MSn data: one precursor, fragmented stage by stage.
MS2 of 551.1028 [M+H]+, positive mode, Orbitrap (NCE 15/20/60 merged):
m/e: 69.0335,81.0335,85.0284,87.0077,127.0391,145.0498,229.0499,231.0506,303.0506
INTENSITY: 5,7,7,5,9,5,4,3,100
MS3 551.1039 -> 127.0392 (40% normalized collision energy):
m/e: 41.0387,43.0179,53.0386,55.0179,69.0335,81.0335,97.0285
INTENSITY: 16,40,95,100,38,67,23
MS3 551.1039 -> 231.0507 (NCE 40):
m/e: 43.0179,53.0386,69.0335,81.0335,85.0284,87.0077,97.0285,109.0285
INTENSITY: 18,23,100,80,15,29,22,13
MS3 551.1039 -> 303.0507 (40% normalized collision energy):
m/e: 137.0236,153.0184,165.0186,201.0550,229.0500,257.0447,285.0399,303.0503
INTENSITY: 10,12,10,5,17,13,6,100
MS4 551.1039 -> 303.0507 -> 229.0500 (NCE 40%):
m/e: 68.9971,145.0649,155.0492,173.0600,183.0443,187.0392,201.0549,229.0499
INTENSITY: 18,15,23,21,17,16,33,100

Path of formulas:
C24H23O15+ -(C18H16O12)-> C6H7O3+
C24H23O15+ -(C15H12O8)-> C9H11O7+
C24H23O15+ -(C9H12O8)-> C15H11O7+
1. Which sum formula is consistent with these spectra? C24H22O15
2. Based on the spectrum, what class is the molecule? Phenylpropanoids and polyketides > Flavonoids > Flavonoid glycosides
3. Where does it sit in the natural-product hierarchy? Shikimates and Phenylpropanoids / Flavonoids / Flavonols
4. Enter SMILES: O=C(O)CC(=O)OCC1OC(Oc2c(-c3ccc(O)c(O)c3)oc3cc(O)cc(O)c3c2=O)C(O)C(O)C1O
5. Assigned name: Quercetin 3-O-malonylglucoside
6. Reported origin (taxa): Morus alba
